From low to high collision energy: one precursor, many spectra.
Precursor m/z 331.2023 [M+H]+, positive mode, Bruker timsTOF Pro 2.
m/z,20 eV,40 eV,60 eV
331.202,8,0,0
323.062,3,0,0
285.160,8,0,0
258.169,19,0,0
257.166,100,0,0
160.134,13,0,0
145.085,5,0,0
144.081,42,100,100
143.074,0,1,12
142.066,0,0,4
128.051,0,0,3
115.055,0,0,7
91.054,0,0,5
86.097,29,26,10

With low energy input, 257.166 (C16H21N2O+) is the prominent product ion; with high energy input, 144.081 (C10H10N+) is.
MS2 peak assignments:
257.166 C16H21N2O+, 160.134 C8H18NO2+, 144.081 C10H10N+, 143.074 C10H9N+, 86.097 C5H12N+
Q: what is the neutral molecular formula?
C19H26N2O3
Suggested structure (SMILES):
CCOC(=O)C(NC(=O)Cc1c[nH]c2cccc(C)c12)C(C)(C)C
